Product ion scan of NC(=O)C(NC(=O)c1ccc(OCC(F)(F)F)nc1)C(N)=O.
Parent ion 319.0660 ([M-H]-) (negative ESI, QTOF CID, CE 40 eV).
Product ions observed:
large: m/z 99.0189 [C3H3N2O2-]
medium: m/z 68.9945 [CF3-] 93.0208 150.0446 175.0273 176.0311 259.0340 [C10H6F3N2O3-]
small: m/z 100.0762 176.0903
